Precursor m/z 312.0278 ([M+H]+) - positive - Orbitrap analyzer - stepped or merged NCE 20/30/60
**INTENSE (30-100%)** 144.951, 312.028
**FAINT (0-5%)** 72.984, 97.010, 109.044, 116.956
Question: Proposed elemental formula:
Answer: C14H14ClNOS2
Question: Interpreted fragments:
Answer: 144.951 C5H2ClOS+
Question: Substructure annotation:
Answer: amide; piperidine; thiophene; aryl chloride
Question: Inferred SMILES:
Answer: O=C(c1ccc(Cl)s1)N1CCC(c2ccsc2)CC1
